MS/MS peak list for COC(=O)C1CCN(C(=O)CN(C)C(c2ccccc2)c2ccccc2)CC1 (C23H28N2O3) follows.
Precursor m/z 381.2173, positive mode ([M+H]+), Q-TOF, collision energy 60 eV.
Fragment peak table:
167.0864 1.000
152.0631 0.930
165.0708 0.858
151.0550 0.079
141.0710 0.038
128.0629 0.034
Collision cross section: 193.9
